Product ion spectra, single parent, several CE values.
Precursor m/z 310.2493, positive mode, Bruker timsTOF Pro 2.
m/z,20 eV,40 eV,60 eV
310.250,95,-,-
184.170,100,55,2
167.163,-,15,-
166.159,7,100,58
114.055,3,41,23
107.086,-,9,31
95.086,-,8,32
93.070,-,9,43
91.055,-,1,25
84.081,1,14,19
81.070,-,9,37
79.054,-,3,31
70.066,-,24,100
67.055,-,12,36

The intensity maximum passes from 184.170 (C11H22NO+) at low energy to 70.066 (C4H8N+) at high energy.
ADDUCT	[M+H]+
FRAGMENTS	184.170 C11H22NO+; 166.159 C11H20N+; 107.086 C8H11+; 95.086 C7H11+; 93.070 C7H9+; 91.055 C7H7+; 84.081 C5H10N+; 81.070 C6H9+
FORMULA	C17H31N3O2
NAME	N-[(1-aminocyclobutyl)methyl]-2-(2-hydroxy-5-methylcyclohexyl)pyrrolidine-1-carboxamide
SMILES	CC1CCC(O)C(C2CCCN2C(=O)NCC2(N)CCC2)C1
